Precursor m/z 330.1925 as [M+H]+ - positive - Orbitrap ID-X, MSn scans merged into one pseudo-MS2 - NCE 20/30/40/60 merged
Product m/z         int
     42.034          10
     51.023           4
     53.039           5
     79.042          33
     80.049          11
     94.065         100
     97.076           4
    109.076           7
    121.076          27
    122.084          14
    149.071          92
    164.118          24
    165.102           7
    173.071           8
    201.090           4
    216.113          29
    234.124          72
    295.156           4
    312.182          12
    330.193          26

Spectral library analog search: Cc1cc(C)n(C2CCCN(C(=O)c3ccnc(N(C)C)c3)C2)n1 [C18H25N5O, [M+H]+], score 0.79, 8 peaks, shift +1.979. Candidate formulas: C17H23N5O2 (+0.1 ppm), C12H26F3N5S (-2.7 ppm), C11H29Cl2N7 (-2.8 ppm); 14 CHNOPSFCl formulas within 5 ppm. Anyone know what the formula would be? C17H23N5O2. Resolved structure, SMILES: Cc1c(C2OCCC2NC(=O)c2ccnc(N(C)C)c2)cnn1C.
